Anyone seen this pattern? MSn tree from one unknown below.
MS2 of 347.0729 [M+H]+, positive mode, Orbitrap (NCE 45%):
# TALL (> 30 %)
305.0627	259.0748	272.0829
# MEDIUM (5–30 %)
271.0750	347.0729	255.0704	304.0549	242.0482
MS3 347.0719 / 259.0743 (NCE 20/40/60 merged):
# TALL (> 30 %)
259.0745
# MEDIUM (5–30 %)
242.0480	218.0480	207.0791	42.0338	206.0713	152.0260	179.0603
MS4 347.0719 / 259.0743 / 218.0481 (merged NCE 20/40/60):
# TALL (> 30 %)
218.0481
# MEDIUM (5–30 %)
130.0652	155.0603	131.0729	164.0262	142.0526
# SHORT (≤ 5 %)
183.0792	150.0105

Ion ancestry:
C16H16ClN4OS+, minus C3H4OS gives C13H12ClN4+, minus C2H3N gives C11H9ClN3+
What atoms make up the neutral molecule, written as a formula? C16H15ClN4OS. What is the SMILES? c1(SCC(C)=O)nnc(C)c2c(C)n(-c3ccccc3Cl)nc12.
